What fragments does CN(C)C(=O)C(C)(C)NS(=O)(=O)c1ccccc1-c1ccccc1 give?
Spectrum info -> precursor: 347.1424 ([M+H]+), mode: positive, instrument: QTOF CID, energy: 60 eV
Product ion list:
mz=86.0969 int=11 C5H12N+; mz=127.0547 int=6; mz=128.0624 int=3; mz=151.0550 int=15 C12H7+; mz=152.0627 int=100 C12H8+; mz=153.0703 int=63 C12H9+; mz=168.0579 int=21; mz=171.0271 int=8 C11H7S+; mz=172.0342 int=6 C11H8S+; mz=184.0521 int=2; mz=200.0300 int=9 C12H8OS+
